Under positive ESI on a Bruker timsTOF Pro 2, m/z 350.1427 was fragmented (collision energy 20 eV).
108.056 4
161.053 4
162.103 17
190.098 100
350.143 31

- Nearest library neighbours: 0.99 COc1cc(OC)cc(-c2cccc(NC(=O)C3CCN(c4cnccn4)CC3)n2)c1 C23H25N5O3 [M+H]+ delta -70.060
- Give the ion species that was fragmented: [M+H]+
- Assigned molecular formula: C16H17F2N5O2
- Precursor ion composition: C16H18F2N5O2+
- Give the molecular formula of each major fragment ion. 161.053 C6H7F2N2O+, 108.056 C5H6N3+
- Detected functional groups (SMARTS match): amide, pyridine, piperidine
- In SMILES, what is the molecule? c1ccc(OC(F)F)c(NC(=O)C2CCN(c3cnccn3)CC2)n1
